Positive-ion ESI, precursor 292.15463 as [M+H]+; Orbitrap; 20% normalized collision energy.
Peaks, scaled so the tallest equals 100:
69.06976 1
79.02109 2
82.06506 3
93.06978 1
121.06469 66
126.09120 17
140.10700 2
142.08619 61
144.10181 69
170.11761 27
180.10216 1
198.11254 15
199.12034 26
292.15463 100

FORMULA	C16H21NO4
RDBE	7
SMILES	O=C(C(C)Oc1ccccc1)N1CCC(CC(=O)O)CC1
